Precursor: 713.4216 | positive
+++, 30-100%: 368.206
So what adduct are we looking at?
[2M+Na]+
Molecular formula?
C18H27N5O2
Sum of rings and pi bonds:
8
MS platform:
Bruker timsTOF Pro 2
CE:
20 eV
Collision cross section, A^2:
270.8
